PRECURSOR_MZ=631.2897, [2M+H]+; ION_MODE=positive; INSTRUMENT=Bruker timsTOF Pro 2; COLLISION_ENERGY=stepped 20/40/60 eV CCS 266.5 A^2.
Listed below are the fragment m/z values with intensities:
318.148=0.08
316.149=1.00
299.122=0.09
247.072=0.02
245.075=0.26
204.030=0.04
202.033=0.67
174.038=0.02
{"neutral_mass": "315.1405", "formula": "C17H21N3OS", "precursor_ion": "C34H43N6O2S2+", "fragments": "316.149 C17H22N3OS+; 299.122 C17H19N2OS+; 245.075 C13H13N2OS+; 202.033 C11H8NOS+", "smiles": "Cc1nc(-c2ccc(C(=O)N3CCNC(C)(C)C3)cc2)cs1"}
